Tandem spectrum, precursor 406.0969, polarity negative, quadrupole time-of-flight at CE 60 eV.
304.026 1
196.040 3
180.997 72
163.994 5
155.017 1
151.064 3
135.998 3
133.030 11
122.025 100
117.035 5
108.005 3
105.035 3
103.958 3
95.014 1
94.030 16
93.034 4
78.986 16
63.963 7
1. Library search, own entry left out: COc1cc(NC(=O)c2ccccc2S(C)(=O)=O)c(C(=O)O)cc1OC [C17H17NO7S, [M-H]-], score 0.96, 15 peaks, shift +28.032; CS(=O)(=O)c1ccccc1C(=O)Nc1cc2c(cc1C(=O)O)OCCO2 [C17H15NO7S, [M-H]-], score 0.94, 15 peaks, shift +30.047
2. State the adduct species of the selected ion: [M-H]-
3. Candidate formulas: C19H21NO7S (+0.7 ppm), C20H23ClNO4P (-2.8 ppm), C20H22FNO3S2 (+4.1 ppm), C12H22FNO13 (-8.2 ppm); 179 CHNOPSFCl formulas within 10 ppm
4. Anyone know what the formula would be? C19H21NO7S
5. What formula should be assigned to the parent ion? C19H20NO7S-
6. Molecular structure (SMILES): CCOc1cc(NC(=O)c2ccccc2S(C)(=O)=O)c(C(=O)O)cc1OCC
7. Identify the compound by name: 4,5-diethoxy-2-(2-methanesulfonylbenzamido)benzoic acid
